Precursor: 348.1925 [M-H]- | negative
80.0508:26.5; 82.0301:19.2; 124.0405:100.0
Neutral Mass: 349.2002
Formula: C18H27N3O4
Smiles: Oc1cc(C)n(CCC(=O)NC2CCCC2N2CCC(O)C2)c(=O)c1
Instrument: Bruker timsTOF Pro 2
Collision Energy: 60 eV
Ccs: 179.2
